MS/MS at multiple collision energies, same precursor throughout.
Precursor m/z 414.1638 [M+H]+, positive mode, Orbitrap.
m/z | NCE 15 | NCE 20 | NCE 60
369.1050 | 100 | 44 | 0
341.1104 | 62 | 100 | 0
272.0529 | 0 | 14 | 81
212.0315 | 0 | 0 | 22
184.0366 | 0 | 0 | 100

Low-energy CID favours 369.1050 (C17H16F3N2O4+), whereas high-energy CID favours 184.0366 (C9H5F3N+).
Molecular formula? C19H22F3N3O4. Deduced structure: COCCN(CC(=O)N(C)C)C(=O)c1nc(-c2cccc(C(F)(F)F)c2)oc1C.
